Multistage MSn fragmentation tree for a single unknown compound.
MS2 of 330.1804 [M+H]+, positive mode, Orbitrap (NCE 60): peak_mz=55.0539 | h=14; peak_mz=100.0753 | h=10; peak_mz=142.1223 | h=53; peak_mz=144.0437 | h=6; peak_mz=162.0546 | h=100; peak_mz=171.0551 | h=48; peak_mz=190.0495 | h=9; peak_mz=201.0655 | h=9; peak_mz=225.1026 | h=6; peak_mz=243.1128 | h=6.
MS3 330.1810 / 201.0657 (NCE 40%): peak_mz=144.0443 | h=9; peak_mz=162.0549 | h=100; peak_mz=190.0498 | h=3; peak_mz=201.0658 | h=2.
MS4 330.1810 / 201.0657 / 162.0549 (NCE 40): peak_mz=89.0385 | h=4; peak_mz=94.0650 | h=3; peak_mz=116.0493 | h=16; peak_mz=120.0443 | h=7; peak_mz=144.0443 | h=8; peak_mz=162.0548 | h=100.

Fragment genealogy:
C18H24N3O3+, minus C7H15NO gives C11H9N2O2+, minus C2HN gives C9H8NO2+
{"formula": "C18H23N3O3", "smiles": "O=C(NCCCCN1CCOCC1)c1cc(=O)c2ccccc2[nH]1"}
